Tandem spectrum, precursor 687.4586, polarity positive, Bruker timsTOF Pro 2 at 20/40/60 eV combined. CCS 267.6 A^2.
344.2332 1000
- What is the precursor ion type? [2M+H]+
- Deduce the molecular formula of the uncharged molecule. C20H29N3O2
- Interpreted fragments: 344.2332 C20H30N3O2+
- SMILES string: Cc1nc(=O)[nH]c(C)c1CCC(=O)NCC1C2CC3CC(C2)CC1C3
